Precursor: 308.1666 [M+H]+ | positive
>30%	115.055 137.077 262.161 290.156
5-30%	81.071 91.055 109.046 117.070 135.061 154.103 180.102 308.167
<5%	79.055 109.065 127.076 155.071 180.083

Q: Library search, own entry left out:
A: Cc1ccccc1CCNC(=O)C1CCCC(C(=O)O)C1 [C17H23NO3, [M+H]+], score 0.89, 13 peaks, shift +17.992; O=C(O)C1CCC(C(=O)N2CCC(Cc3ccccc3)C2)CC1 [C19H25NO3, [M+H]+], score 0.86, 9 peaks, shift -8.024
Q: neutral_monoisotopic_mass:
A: 307.1584
Q: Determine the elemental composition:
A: C17H22FNO3
Q: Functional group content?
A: carboxylic acid; amide; benzene ring; aryl fluoride
Q: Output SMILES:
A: Cc1cc(F)ccc1CCNC(=O)C1CCCC(C(=O)O)C1
Q: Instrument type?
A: Bruker timsTOF Pro 2
Q: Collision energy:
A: 20/40/60 eV combined
Q: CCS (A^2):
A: 170.8
